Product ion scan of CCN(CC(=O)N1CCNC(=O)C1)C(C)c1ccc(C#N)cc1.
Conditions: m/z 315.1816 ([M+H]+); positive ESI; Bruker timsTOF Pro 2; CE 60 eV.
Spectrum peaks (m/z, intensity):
mass/charge  intensity
77.0396  21
101.0724  2
102.0348  3
102.0476  3
103.0552  100
128.0501  4
130.0661  60
Ion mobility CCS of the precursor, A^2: 174.6
